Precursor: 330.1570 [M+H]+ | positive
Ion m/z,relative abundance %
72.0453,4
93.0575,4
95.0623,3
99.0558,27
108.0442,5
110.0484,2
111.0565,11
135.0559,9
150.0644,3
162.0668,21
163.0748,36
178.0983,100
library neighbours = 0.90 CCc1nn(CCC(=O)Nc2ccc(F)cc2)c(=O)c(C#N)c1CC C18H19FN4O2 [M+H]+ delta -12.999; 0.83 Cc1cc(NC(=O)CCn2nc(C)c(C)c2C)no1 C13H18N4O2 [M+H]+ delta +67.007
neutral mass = 329.1488
formula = C16H19N5O3
fragments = 178.0983 C9H12N3O+; 162.0668 C8H8N3O+; 99.0558 C4H7N2O+
rdbe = 10
smiles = CCc1nn(CCC(=O)Nc2cc(C)on2)c(=O)c(C#N)c1CC
instrument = Bruker timsTOF Pro 2
collision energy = 60 eV
ccs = 181.2
